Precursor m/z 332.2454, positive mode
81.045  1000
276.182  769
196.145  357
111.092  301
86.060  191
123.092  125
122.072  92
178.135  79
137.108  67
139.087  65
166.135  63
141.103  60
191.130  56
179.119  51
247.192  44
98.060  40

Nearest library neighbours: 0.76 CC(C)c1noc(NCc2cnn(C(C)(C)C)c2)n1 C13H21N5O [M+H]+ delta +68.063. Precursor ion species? [M+H]+. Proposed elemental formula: C18H29N5O. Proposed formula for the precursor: C18H30N5O+. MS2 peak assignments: 276.182 C14H22N5O+; 196.145 C10H18N3O+; 178.135 C10H16N3+; 123.092 C7H11N2+; 122.072 C6H8N3+; 111.092 C6H11N2+; 86.060 C4H8NO+; 81.045 C4H5N2+. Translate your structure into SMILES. Cc1nn(C)c(C)c1C1OCCC1NCc1cnn(C(C)(C)C)c1. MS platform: Bruker timsTOF Pro 2. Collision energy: 40 eV. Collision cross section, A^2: 175.9.
